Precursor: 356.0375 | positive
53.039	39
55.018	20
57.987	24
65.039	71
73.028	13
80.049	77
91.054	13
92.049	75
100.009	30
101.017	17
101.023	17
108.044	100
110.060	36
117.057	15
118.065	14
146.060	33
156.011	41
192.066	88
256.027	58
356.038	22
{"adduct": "[M+H]+", "candidate_formulas": "C9H9F4N7S2 (+1.5 ppm), C13H13N3O5S2 (+1.6 ppm), C11H18NO6PS2 (-3.1 ppm), C12H10ClN5O6 (-4.9 ppm); 64 CHNOPSFCl formulas within 5 ppm", "formula": "C13H13N3O5S2", "fragments": "256.027 C10H10NO5S+; 192.066 C10H10NO3+; 156.011 C6H6NO2S+; 146.060 C9H8NO+; 92.049 C6H6N+", "groups": "carboxylic acid, amide, sulfonamide, benzene ring, thiazole", "name": "succinylsulfathiazole", "smiles": "O=C(O)CCC(=O)Nc1ccc(S(=O)(=O)Nc2nccs2)cc1", "instrument": "Orbitrap ID-X, MSn scans merged into one pseudo-MS2", "collision_energy": "merged NCE 20/30/40/60"}
